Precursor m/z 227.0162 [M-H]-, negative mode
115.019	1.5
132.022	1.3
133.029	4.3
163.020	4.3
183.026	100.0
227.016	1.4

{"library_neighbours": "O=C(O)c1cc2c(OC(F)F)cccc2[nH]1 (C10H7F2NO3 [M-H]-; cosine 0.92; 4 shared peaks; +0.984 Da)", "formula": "C10H6F2O4", "smiles": "O=C(O)c1cc2ccc(OC(F)F)cc2o1", "name": "6-(difluoromethoxy)-1-benzofuran-2-carboxylic acid", "instrument": "Orbitrap ID-X", "collision_energy": "NCE 20"}
